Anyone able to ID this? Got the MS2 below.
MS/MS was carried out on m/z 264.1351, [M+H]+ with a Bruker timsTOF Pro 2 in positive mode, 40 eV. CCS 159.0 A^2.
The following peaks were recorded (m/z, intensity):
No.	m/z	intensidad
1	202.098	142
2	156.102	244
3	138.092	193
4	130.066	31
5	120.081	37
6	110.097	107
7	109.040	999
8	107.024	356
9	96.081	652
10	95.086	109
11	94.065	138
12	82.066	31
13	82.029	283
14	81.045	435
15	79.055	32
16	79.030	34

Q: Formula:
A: C13H17N3O3
Q: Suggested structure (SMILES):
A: C(CC1CCCN(C(=O)c2ccnnc2)C1)C(=O)O
Q: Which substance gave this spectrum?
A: 3-[1-(pyridazine-4-carbonyl)piperidin-3-yl]propanoic acid
